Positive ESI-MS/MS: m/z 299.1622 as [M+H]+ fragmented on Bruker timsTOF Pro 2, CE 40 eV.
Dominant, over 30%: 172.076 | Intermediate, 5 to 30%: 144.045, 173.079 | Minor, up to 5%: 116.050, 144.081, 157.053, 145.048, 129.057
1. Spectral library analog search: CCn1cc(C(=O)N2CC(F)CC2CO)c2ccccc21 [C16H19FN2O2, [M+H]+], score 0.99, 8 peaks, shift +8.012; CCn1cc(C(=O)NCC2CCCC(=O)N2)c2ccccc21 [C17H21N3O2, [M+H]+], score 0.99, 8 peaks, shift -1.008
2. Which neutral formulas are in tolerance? C12H27O6P (+1.3 ppm), C15H18N6O (+2.4 ppm), C14H23ClN4O (-3.7 ppm), C13H28Cl2N2O (-9.9 ppm); 30 CHNOPSFCl formulas within 10 ppm
3. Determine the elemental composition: C15H18N6O
4. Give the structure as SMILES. CCn1cc(C(=O)Nc2nc(N(C)C)n[nH]2)c2ccccc21
